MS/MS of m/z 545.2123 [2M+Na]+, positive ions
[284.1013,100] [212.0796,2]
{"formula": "C13H15N3O3", "rdbe": "8", "groups": "ester; methoxy; benzene ring; imidazole", "name": "ethyl 5-amino-1-(4-methoxyphenyl)-1H-imidazole-4-carboxylate", "smiles": "CCOC(=O)c1ncn(-c2ccc(OC)cc2)c1N", "instrument": "Bruker timsTOF Pro 2", "collision_energy": "stepped 20/40/60 eV", "ccs": "250.1"}
